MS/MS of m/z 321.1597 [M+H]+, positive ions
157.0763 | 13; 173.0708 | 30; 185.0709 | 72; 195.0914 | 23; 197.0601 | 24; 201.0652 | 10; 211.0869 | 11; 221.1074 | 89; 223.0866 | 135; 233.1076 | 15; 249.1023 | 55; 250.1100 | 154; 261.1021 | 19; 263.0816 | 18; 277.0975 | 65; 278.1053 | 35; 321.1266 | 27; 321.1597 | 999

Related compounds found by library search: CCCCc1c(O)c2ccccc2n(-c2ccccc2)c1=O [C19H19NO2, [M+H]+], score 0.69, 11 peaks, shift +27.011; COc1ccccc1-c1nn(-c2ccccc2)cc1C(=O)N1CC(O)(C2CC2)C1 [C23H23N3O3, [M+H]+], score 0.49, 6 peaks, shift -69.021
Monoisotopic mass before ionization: 320.1525
Formula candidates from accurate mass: C20H20N2O2 (-0.2 ppm), C12H21F5N2O2 (+0.3 ppm), C14H25ClF4O (-1.8 ppm), C17H21FN2O3 (-3.7 ppm), C13H17FN8O (+4.6 ppm); 18 CHNOPSFCl formulas within 5 ppm
Composition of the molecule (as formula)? C20H20N2O2
Key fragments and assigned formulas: 278.1053 C17H14N2O2+, 277.0975 C17H13N2O2+, 250.1100 C16H14N2O+, 249.1023 C16H13N2O+, 223.0866 C14H11N2O+, 221.1074 C15H13N2+, 185.0709 C11H9N2O+, 173.0708 C10H9N2O+
Any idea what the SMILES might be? CCCCc1c(O)cc(-c2ccncc2)n(-c2ccccc2)c1=O
Instrument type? Orbitrap ID-X
Collision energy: stepped or merged NCE 15/20/60
